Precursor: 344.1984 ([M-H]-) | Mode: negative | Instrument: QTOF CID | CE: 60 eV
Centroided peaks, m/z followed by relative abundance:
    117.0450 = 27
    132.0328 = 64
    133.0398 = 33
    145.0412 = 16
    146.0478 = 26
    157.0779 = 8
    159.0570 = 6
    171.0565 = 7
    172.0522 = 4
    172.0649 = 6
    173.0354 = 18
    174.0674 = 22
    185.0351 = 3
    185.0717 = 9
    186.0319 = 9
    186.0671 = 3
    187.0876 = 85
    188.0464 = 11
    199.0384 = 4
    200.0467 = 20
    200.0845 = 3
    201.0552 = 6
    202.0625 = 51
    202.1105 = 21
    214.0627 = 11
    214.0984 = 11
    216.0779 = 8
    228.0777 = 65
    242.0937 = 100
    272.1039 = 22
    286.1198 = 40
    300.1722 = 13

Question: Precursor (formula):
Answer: C19H26N3O3-
Question: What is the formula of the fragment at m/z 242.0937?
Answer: C13H12N3O2-
Question: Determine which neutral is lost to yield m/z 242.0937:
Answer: C6H14O
Question: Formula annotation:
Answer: C19H27N3O3
Question: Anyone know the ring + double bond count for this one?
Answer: 8
Question: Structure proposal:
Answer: CN(CC1CC(O)C1)C(=O)c1cccc2[nH]c(=O)n(CC(C)(C)C)c12
